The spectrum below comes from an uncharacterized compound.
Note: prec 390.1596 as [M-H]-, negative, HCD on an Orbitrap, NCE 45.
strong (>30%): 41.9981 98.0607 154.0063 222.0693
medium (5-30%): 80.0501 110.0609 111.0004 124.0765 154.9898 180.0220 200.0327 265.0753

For [M-H]- the neutral molecule weighs 390.1596 + 1.0073 = 391.1669.
50 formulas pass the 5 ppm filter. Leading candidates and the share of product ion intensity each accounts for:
C13H26ClN9OS -0.2 ppm, 98%
C16H27FN3O5P -0.9 ppm, 98%
C17H27ClFN3O4 -1.4 ppm, 98%
C20H26ClN3O3 +1.6 ppm, 98%
C15H27Cl2N7O +3.7 ppm, 98%
Both C20H26ClN3O3 and C15H27Cl2N7O account for the product ions equally. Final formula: C20H26ClN3O3 (+1.6 ppm, RDBE 9).
Explained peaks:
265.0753 C13H14ClN2O2-, loss of C7H11NO
222.0693 C12H13ClNO-, loss of C8H12N2O2
154.0063 C7H5ClNO-, loss of C13H20N2O2
98.0607 C5H8NO-, loss of C15H17ClN2O2
41.9981 CNO-, loss of C19H25ClN2O2; cyanate
Cleaved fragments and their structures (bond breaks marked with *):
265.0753 *NC(=O)C1CCCN(C(=O)c2ccc(Cl)cc2)C1
222.0693 *C1CCCN(C(=O)c2ccc(Cl)cc2)C1
154.0063 *N(*)C(=O)c1ccc(Cl)cc1
The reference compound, CC(C)N1CC(NC(=O)C2CCCN(C(=O)c3ccc(Cl)cc3)C2)CC1=O, has the formula C20H26ClN3O3.
Mirror-image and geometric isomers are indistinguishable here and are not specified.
